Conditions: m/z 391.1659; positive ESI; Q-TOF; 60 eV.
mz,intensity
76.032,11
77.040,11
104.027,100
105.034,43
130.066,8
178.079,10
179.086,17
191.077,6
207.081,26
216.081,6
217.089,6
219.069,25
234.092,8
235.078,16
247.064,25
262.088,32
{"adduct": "[M+H]+", "candidate_formulas": "C12H27FN4O7S (+0.4 ppm), C23H22N2O4 (+1.7 ppm), C14H27N6O3PS (-4.3 ppm); 123 CHNOPSFCl formulas within 10 ppm", "formula": "C23H22N2O4", "fragments": "262.088 C17H12NO2+; 105.034 C7H5O+; 104.027 C7H4O+", "smiles": "Cc1ccc(-c2cnc(-c3ccccc3C(=O)N3CCC(C(=O)O)CC3)o2)cc1"}
